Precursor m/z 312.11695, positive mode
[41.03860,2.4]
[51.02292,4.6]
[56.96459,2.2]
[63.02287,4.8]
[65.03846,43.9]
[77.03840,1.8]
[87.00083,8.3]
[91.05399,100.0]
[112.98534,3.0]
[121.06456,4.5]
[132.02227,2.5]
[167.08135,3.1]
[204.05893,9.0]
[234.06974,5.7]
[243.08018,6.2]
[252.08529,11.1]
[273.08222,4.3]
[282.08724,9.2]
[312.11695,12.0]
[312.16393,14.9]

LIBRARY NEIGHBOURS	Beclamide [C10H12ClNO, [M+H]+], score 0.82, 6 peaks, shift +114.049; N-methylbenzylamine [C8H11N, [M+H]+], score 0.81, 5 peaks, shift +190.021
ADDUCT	[M+H-H2O]+
NEUTRAL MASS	329.1198
FORMULA	C17H19N3O2S
GROUPS	amide; benzene ring
SMILES	Cc1cccc(OCC(=O)NNC(=S)NCc2ccccc2)c1
INSTRUMENT	Orbitrap ID-X, MSn scans merged into one pseudo-MS2
COLLISION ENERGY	NCE 20/30/40/60 merged
